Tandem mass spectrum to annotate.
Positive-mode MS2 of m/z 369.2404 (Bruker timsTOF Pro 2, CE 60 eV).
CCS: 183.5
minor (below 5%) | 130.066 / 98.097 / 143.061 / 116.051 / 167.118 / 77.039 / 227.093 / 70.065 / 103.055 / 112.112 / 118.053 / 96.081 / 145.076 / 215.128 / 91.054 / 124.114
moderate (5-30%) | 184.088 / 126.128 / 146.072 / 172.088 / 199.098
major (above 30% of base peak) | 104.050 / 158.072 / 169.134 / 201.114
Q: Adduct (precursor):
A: [M+H]+
Q: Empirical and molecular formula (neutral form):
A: C20H28N6O
Q: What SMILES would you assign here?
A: CN1CCC(CCNC(=O)N2CCn3c(nnc3-c3ccccc3)C2)CC1
